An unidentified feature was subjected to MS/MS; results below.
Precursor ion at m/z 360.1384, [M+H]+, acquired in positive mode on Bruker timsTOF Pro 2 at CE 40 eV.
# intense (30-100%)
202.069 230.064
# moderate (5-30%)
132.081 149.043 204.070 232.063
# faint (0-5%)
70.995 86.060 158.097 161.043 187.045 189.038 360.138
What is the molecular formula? C18H21N3O3S
Top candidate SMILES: C1C(C(N)=O)OCCN1C(=O)c1sc(-c2ccc(C)cc2C)nc1C
